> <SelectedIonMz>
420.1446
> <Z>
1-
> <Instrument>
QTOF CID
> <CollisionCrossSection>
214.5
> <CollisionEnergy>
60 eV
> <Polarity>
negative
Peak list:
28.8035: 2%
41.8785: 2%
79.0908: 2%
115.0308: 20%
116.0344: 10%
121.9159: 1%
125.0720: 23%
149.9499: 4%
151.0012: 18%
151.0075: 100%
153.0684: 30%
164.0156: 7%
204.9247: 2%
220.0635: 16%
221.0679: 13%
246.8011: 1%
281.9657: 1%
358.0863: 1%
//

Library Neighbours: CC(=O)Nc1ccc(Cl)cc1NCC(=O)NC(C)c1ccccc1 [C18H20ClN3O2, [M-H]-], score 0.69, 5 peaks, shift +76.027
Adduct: [M+HCOO]-
Candidate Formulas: C9H24ClFN9O2P (+0.2 ppm), C18H22ClN5O2 (+0.5 ppm), C9H23F2N9OS2 (+7.7 ppm), C15H32Cl2NO3P (-8.8 ppm); 87 CHNOPSFCl formulas within 10 ppm
Formula: C18H22ClN5O2
Rdbe: 10
Smiles: CC1CCNC(=O)C1NC(=O)N1CCN(c2ccc(C#N)cc2Cl)CC1
